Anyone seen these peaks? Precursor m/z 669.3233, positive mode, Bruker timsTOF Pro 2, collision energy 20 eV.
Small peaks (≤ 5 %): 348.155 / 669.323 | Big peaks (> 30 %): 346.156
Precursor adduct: [2M+Na]+. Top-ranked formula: C16H25N3O2S.
